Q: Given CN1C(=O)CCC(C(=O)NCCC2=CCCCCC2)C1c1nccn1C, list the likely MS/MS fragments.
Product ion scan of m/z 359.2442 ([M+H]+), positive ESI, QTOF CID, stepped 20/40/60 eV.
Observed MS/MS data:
intermediate [5–30 %]:
121.0771 135.0928 189.0665 220.1088
dominant [> 30 %]:
163.0874 194.1299 359.2447
CCS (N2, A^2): 191.6
